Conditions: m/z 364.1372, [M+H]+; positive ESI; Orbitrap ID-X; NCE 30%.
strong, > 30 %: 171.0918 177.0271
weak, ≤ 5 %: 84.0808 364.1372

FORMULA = C17H16F3N5O
SMILES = Cn1cc(C(=O)NCCc2ccn(-c3ccccc3)n2)c(C(F)(F)F)n1
